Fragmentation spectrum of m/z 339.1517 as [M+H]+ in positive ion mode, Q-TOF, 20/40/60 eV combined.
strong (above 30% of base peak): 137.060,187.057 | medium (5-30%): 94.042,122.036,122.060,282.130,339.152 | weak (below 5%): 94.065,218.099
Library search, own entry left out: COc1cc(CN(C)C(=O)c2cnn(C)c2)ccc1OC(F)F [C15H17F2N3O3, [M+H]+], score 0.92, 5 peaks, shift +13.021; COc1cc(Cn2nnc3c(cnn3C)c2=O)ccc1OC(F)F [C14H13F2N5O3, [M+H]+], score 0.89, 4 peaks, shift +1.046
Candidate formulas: C17H20F2N2O3 (+0.7 ppm), C12H20F6N2O2 (+4.5 ppm), C17H23FN2O2S (-5.9 ppm); 52 CHNOPSFCl formulas within 10 ppm
Suggest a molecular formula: C17H20F2N2O3
Annotate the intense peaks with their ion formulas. 187.057 C9H9F2O2+, 122.060 C7H8NO+, 122.036 C7H6O2+, 94.042 C6H6O+
Canonical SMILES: COc1cc(CN(C)C(=O)c2[nH]c(C)cc2C)ccc1OC(F)F
